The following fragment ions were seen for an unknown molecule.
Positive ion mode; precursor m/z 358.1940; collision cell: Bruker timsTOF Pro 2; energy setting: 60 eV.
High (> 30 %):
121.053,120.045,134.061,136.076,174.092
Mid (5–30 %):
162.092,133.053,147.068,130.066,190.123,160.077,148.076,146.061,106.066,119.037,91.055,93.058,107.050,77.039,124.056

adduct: [M+H]+
formula: C20H24FN3O2
smiles: COc1ccccc1N1CCC(NC(C(N)=O)c2ccc(F)cc2)CC1
